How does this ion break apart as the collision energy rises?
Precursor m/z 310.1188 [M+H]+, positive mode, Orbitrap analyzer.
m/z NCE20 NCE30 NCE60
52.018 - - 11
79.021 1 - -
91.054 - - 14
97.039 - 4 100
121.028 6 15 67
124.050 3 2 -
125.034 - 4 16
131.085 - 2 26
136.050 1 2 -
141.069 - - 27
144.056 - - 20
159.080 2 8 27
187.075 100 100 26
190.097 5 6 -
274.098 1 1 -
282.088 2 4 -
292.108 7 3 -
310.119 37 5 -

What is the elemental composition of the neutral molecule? C17H15N3O3
Give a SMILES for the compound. O=C1CC2(CCN(C(=O)c3cnccn3)C2)Oc2ccccc21
